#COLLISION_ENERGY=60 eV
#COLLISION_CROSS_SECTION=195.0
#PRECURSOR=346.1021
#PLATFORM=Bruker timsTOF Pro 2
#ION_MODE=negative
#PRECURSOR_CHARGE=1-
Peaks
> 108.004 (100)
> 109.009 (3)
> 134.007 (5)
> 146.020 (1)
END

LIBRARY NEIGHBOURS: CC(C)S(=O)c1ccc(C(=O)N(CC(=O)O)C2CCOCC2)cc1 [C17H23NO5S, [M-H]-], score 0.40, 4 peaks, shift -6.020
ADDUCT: [M-H]-
FORMULA: C20H17N3OS
GROUPS: amide; thioether; benzene ring; pyrazole; alkyne
SMILES: C#CCSc1cccc(C(=O)Nc2nn(-c3ccccc3)cc2C)c1
